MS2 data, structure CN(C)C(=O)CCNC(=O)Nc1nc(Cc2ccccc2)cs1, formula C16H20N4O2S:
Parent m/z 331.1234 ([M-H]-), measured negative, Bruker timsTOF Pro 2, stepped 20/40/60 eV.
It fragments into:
331.1257:10[C16H19N4O2S-] 243.0597:3[C13H11N2OS-] 232.0539:8[C11H10N3OS-] 189.0487:100[C10H9N2S-] 97.9950:35[C3H2N2S-]
Collision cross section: 184.8
